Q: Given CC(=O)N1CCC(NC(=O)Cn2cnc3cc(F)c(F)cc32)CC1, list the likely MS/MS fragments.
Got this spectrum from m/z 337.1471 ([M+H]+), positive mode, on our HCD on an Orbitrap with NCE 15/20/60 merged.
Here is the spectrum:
42.0337 3
43.0177 5
55.0540 10
56.0493 23
67.0539 3
70.0648 4
82.0648 8
84.0804 57
85.0757 4
111.0913 3
126.0910 4
141.1019 11
155.0412 17
167.0413 14
195.0362 17
212.0629 6
295.1366 4
337.1469 100
